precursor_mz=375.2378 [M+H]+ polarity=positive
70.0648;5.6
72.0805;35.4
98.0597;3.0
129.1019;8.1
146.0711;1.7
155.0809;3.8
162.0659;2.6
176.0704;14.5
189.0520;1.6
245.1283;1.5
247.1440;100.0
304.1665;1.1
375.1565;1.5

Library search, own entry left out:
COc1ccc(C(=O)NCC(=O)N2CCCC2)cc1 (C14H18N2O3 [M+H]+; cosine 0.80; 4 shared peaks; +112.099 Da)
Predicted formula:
C20H30N4O3
Formula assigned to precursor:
C20H31N4O3+
What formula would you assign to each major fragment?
247.1440 C14H19N2O2+; 176.0704 C10H10NO2+; 129.1019 C6H13N2O+; 72.0805 C4H10N+; 70.0648 C4H8N+
Structural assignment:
CNC(=O)C1CCCN1C(=O)NCC(c1cccc(OC)c1)N1CCCC1
Assigned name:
N1-[2-(3-methoxyphenyl)-2-(pyrrolidin-1-yl)ethyl]-N2-methylpyrrolidine-1,2-dicarboxamide
Instrument:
Orbitrap ID-X
Collision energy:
NCE 30%
